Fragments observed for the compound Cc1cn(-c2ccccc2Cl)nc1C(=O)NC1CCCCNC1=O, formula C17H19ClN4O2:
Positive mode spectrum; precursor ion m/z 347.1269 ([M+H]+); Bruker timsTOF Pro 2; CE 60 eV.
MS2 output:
| m/z | rel. int. | ion |
|---|---|---|
| 84.081 | 386 | C5H10N+ |
| 111.000 | 230 | C6H4Cl+ |
| 128.050 | 79 |  |
| 129.056 | 66 |  |
| 138.011 | 228 |  |
| 155.061 | 999 | C10H7N2+ |
| 162.011 | 55 | C9H5ClN+ |
| 219.032 | 402 | C11H8ClN2O+ |
CCS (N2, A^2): 184.3
